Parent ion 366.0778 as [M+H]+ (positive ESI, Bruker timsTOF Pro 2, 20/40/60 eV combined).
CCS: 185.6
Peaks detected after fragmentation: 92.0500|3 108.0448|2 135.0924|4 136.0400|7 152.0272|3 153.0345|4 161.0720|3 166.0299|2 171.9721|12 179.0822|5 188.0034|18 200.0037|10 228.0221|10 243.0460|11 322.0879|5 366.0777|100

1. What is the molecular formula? C17H17Cl2N3O2
2. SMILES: O=C(O)c1cccnc1CN1CCN(c2ccc(Cl)cc2Cl)CC1
3. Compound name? 2-{[4-(2,4-dichlorophenyl)piperazin-1-yl]methyl}pyridine-3-carboxylic acid
